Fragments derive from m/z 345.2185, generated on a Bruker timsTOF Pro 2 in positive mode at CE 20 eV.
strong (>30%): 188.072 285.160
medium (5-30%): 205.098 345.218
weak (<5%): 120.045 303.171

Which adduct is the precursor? [M+H]+. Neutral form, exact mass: 344.2100. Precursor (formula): C20H29N2O3+. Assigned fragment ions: 285.160 C17H21N2O2+; 205.098 C11H13N2O2+; 188.072 C11H10NO2+; 120.045 C7H6NO+. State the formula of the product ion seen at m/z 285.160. C17H21N2O2+. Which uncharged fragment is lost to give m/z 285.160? C3H8O. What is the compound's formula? C20H28N2O3. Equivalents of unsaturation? 8. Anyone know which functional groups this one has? amide; benzene ring. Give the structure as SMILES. C1(C(=O)Nc2ccc(C(=O)NC3CCC(OC(C)C)CC3)cc2)CC1.
